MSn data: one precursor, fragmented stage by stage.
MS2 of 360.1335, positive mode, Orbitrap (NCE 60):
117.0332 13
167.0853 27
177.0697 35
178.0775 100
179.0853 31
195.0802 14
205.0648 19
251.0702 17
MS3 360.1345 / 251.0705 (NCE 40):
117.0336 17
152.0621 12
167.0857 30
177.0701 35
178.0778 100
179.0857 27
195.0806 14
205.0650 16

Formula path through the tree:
C21H18N3O3+, minus C5H7N3 gives C16H11O3+
Adduct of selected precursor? [M+H]+
Molecular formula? C21H17N3O3
Best-matching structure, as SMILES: O=C(NCc1ncccn1)c1ccc2c(c1)CC(c1ccccc1)OC2=O
Title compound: 1-oxo-3-phenyl-N-[(pyrimidin-2-yl)methyl]-3,4-dihydro-1H-2-benzopyran-6-carboxamide
